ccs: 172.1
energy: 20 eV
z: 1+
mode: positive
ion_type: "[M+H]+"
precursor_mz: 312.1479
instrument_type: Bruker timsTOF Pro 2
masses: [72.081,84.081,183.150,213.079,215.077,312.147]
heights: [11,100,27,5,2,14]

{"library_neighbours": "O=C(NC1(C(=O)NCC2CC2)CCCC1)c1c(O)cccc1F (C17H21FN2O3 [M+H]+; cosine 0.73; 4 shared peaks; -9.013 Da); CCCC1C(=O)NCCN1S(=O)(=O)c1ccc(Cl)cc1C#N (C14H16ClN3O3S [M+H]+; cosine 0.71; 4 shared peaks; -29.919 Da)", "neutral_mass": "311.1401", "formula": "C15H22ClN3O2", "smiles": "CCCC(N)C(=O)N1CCCC(Oc2ccc(Cl)cn2)C1"}
